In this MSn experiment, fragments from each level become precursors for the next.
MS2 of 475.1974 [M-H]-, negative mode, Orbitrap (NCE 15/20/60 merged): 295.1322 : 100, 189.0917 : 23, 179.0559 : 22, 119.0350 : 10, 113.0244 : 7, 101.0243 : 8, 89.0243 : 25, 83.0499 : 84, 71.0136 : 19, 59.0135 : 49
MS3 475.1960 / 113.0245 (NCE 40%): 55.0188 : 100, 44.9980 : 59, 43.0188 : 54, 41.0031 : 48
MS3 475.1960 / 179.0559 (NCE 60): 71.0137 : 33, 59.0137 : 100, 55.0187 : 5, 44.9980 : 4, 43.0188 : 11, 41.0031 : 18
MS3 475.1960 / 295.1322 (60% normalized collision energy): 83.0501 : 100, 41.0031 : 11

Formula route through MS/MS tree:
C25H31O9-, minus C20H26O6 gives C5H5O3-
C25H31O9-, minus C19H20O3 gives C6H11O6-
C25H31O9-, minus C6H12O6 gives C19H19O3-
formula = C25H32O9
np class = Shikimates and Phenylpropanoids / Diarylheptanoids
smiles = C1(CO)OC(OC(CCc2ccc(O)cc2)CC(=O)CCc2ccc(O)cc2)C(O)C(O)C1O
name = 1,7-bis(4-hydroxyphenyl)-5-[(2R,3R,4S,5S,6R)-3,4,5-trihydroxy-6-(hydroxymethyl)oxan-2-yl]oxyheptan-3-one
reported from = Betula platyphylla, Betula pendula, Alnus japonica, Betula papyrifera, among others
